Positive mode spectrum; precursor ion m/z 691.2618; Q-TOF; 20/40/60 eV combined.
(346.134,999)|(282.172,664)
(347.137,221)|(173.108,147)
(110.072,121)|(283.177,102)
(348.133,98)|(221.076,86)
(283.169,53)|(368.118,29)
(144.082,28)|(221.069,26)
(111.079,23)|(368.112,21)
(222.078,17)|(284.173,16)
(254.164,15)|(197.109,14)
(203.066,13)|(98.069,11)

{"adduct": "[2M+H]+", "neutral_mass": "345.1259", "formula": "C16H19N5O2S", "fragments": "173.108 C11H13N2+, 110.072 C5H8N3+", "rdbe": "10", "smiles": "Cc1ccc(C)c(-n2ccnc2S(=O)(=O)Cc2nnc(C)n2C)c1"}
